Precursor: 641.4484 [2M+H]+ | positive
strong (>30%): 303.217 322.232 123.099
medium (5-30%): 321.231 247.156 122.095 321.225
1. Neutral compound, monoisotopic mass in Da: 320.2212
2. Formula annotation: C17H28N4O2
3. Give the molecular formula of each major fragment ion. 303.217 C17H27N4O+, 247.156 C13H19N4O+, 122.095 C8H12N+
4. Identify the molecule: 1-{4-[(5-cyclohexyl-1,2,4-oxadiazol-3-yl)methyl]-1,4-diazepan-1-yl}propan-1-one
5. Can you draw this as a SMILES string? CCC(=O)N1CCCN(Cc2noc(C3CCCCC3)n2)CC1
6. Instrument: Bruker timsTOF Pro 2
7. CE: 60 eV
8. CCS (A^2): 251.7
